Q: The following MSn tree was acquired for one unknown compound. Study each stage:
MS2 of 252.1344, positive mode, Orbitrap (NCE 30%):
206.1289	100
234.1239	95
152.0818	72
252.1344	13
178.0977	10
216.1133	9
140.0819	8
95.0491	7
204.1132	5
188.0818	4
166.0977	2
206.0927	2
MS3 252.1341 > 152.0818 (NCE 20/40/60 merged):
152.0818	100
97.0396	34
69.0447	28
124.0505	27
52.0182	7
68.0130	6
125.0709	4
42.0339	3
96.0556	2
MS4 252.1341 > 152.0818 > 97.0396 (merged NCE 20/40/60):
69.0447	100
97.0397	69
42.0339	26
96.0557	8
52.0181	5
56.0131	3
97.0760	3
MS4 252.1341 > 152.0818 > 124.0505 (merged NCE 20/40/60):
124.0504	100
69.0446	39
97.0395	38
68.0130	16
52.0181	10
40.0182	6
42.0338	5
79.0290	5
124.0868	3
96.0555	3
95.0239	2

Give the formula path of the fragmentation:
C12H18N3O3+ -(C5H8O2)-> C7H10N3O+ -(C3H5N)-> C4H5N2O+
C12H18N3O3+ -(C5H8O2)-> C7H10N3O+ -(C2H4)-> C5H6N3O+
Adduct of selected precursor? [M+H]+. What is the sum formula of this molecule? C12H17N3O3. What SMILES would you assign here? CCn1ccnc(N2CCC(C(=O)O)CC2)c1=O.
